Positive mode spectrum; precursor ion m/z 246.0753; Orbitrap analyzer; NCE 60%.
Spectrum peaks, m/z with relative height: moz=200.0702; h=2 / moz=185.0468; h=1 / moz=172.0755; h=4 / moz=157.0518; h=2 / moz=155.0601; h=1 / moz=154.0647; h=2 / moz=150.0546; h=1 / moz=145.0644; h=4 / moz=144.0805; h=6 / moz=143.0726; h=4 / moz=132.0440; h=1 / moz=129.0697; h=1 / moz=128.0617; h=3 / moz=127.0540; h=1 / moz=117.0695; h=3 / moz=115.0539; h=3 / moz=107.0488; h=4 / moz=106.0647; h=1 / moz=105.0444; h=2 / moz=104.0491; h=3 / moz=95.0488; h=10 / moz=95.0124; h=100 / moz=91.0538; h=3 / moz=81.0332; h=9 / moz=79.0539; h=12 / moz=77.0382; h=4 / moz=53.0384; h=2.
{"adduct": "[M+H]+", "formula": "C13H11NO4", "smiles": "o1cccc1C(=O)Nc1cc(C(=O)O)ccc1C"}
